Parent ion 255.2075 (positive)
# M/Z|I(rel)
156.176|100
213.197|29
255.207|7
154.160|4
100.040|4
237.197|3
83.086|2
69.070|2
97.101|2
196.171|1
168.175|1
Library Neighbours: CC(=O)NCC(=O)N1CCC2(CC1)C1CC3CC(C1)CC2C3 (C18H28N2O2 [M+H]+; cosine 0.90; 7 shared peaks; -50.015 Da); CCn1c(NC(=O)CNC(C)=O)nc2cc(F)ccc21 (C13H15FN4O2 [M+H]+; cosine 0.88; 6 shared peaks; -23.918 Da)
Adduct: [M+H]+
Candidate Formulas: C14H26N2O2 (+3.1 ppm), C7H23FN8O (+9.2 ppm)
Formula: C14H26N2O2
Fragments: 213.197 C12H25N2O+, 156.176 C10H22N+, 154.160 C10H20N+, 100.040 C4H6NO2+
Smiles: CCC1(CC)CCCN(C(=O)CNC(C)=O)CC1
Instrument: Bruker timsTOF Pro 2
Collision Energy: 20/40/60 eV combined
Ccs: 160.8
